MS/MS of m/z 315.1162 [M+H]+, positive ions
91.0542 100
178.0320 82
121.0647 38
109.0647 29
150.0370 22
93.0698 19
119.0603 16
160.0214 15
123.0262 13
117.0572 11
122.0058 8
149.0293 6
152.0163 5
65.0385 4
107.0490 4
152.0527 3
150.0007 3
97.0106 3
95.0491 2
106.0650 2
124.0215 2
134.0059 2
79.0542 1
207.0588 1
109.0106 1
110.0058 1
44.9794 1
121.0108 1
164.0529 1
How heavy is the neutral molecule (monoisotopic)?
314.1089
Candidate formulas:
C17H18N2O2S (+0.1 ppm), C17H15F5 (-1.5 ppm), C12H21F3N2S2 (-2.9 ppm), C11H24Cl2N4S (-3.0 ppm), C12H18F4N2OS (+4.2 ppm); 25 CHNOPSFCl formulas within 5 ppm
Neutral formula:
C17H18N2O2S
Hallmark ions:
91.0542 = benzyl/tropylium
State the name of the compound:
4-ETHYL-N-[(2-METHOXYPHENYL)METHYL]-4H-THIENO[3,2-B]PYRROLE-5-CARBOXAMIDE
Resolved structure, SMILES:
CCn1c(C(=O)NCc2ccccc2OC)cc2sccc21
MS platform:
Orbitrap ID-X
Collision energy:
NCE 60
